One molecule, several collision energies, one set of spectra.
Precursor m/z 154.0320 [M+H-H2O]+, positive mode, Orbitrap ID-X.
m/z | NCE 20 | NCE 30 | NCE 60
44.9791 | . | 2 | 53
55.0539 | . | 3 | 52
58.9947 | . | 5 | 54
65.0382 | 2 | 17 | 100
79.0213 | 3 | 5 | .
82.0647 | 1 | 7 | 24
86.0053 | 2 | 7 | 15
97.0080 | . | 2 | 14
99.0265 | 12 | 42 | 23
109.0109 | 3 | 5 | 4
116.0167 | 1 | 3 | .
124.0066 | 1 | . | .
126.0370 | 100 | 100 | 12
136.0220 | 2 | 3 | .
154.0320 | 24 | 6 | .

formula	C7H9NO2S
smiles	n1csc(C(C)C)c1C(=O)O
